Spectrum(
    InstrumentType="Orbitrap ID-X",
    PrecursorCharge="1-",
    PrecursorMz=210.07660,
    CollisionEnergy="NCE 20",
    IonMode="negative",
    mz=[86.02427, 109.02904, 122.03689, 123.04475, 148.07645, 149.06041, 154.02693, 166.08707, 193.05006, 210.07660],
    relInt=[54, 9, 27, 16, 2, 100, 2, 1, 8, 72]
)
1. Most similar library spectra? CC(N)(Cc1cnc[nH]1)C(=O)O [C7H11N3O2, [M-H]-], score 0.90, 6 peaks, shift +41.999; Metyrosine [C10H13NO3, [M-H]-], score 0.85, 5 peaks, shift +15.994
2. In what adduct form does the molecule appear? [M-H]-
3. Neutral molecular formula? C10H13NO4
4. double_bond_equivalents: 5
5. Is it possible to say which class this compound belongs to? Phenylpropanoids and polyketides > Phenylpropanoic acids
6. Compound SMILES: CC(N)(Cc1ccc(O)c(O)c1)C(=O)O
7. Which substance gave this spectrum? methyldopa
